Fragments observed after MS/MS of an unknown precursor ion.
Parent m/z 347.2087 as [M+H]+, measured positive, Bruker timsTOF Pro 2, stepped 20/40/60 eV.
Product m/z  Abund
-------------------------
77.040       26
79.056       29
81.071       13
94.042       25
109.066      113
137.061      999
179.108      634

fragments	179.108 C11H15O2+; 137.061 C8H9O2+; 109.066 C7H9O+
formula	C18H26N4O3
groups	alcohol; methoxy; tertiary amine; benzene ring; pyrrolidine
smiles	COc1ccc(CN2CCC(O)(Cn3ccnn3)C2)c(OC(C)C)c1
